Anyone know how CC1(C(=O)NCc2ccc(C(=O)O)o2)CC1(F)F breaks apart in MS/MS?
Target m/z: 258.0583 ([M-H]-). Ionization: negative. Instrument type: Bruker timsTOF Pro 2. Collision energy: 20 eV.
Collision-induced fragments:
LARGE	134.042 [C5H6F2NO-]; 146.061 [C9H8NO-]; 174.056 [C10H8NO2-]; 179.039 [C9H6FNO2-]; 214.068 [C10H10F2NO2-]
MEDIUM	94.030 [C5H4NO-]; 96.046 [C5H6NO-]; 139.057; 148.042; 159.032 [C9H5NO2-]; 166.067 [C9H9FNO-]; 194.062 [C10H9FNO2-]
Collision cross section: 161.7
